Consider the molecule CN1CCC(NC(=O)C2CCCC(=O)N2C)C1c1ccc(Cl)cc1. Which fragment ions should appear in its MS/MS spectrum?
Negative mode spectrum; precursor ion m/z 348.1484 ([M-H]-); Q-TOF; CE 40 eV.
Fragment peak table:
111.001	64
120.046	13
155.082	50
155.088	10
181.098	100
194.105	39
195.113	31
348.148	49
Collision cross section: 186.6
